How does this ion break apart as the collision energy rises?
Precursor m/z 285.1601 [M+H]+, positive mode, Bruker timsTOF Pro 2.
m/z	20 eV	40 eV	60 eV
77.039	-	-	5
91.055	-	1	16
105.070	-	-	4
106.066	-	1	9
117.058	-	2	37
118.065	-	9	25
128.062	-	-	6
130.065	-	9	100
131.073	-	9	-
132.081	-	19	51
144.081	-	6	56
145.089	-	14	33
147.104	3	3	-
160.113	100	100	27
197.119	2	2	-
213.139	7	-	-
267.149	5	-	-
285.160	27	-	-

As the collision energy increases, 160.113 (C11H14N+) gives way to 130.065 (C9H8N+) as the dominant ion.
Q: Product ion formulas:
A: 160.113 C11H14N+, 145.089 C10H11N+, 144.081 C10H10N+, 132.081 C9H10N+, 130.065 C9H8N+, 118.065 C8H8N+, 117.058 C8H7N+
Q: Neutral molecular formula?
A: C17H20N2O2
Q: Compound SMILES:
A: CC1(C)CN(Cc2noc3c2COCC3)c2ccccc21
